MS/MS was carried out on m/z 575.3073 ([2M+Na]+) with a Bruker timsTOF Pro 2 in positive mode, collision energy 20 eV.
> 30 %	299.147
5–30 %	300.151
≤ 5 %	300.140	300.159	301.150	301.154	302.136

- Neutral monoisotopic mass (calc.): 276.1586
- Anyone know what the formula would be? C14H20N4O2
